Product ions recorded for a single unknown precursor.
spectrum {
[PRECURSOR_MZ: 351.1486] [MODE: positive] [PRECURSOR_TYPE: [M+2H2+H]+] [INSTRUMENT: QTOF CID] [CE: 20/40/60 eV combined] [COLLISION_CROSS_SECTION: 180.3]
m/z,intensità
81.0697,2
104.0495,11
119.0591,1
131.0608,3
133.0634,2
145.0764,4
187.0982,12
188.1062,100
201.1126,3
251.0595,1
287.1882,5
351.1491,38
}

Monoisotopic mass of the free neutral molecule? 346.1084
m/z 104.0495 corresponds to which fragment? C7H6N+
Q: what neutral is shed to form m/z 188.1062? C6H10ClNO2
Formula: C18H19ClN2O3
Report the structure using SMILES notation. Cc1ccccc1CC(=O)N1CCN(C(=O)c2ccc(Cl)o2)CC1
